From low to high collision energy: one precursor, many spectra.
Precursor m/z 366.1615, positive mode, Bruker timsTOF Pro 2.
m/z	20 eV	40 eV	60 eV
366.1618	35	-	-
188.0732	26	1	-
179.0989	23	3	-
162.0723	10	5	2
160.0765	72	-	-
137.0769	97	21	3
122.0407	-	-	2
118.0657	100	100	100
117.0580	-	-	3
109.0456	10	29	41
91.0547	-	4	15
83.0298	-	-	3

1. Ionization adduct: [M+H]+
2. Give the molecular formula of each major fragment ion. 179.0989 C10H12FN2+, 137.0769 C9H10F+, 109.0456 C7H6F+, 91.0547 C7H7+
3. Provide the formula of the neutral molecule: C21H20FN3O2
4. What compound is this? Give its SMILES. CC(=O)N1c2ccccc2CC1c1nc(C(C)(C)c2cccc(F)c2)no1
